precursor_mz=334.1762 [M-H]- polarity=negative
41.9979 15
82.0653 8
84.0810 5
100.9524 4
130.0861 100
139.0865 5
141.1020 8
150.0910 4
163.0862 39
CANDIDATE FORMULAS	C8H24F3N9S (+2.2 ppm), C17H25N3O4 (-3.1 ppm), C15H24F3N3O2 (+4.2 ppm); 13 CHNOPSFCl formulas within 5 ppm
FORMULA	C17H25N3O4
FRAGMENTS	163.0862 C9H11N2O-; 130.0861 C6H12NO2-; 84.0810 C5H10N-; 82.0653 C5H8N-; 41.9979 CNO-
DIAGNOSTIC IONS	41.9979 = cyanate
SMILES	CC(C)CC(NC(=O)Cn1nc2c(cc1=O)CCCCC2)C(=O)O
INSTRUMENT	Orbitrap ID-X
COLLISION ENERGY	NCE 60
